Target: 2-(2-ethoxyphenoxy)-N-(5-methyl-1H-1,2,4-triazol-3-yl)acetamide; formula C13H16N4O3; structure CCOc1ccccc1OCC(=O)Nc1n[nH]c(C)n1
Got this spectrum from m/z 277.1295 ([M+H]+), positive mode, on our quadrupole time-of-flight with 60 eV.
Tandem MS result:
**major (> 30 %)** 98.0588 / 111.0669 [C4H7N4+] / 82.0402 [C3H4N3+] / 77.0389 [C6H5+] / 125.0460 [C4H5N4O+] / 121.0286 [C7H5O2+]
**moderate (5–30 %)** 99.0662 [C3H7N4+] / 91.0543 [C7H7+] / 97.0631 [C6H9O+] / 95.0496 [C6H7O+] / 65.0387 [C5H5+] / 110.0368 [C4H4N3O+]
